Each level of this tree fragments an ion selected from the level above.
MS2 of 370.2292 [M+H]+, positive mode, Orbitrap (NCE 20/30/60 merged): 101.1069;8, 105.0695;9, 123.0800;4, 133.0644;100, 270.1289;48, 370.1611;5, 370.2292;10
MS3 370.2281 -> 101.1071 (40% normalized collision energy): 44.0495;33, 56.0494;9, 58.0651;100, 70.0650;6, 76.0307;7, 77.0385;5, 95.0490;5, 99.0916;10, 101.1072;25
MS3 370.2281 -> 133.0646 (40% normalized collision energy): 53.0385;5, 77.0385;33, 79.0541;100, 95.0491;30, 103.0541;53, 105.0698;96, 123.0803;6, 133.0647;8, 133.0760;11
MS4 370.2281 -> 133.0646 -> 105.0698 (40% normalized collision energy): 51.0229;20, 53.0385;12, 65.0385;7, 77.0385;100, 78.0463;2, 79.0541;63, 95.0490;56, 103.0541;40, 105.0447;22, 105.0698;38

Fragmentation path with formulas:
C22H29FN3O+ -(C17H16FNO)-> C5H13N2+
C22H29FN3O+ -(C13H20FN3)-> C9H9O+ -(CO)-> C8H9+
Question: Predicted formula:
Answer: C22H28FN3O
Question: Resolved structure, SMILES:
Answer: Cc1ccc(C(=O)NCC(c2ccc(F)cc2)N2CCN(C)CC2)cc1C
